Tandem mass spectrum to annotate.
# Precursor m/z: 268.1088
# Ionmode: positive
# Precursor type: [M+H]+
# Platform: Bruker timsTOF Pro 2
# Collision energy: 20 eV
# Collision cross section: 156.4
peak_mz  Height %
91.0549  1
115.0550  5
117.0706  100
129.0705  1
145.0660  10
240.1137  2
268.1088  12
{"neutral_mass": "267.1008", "precursor_ion": "C15H14N3O2+", "formula": "C15H13N3O2", "rdbe": "11", "smiles": "c1ccc(C2(c3nc(Cc4ccon4)no3)CC2)cc1"}
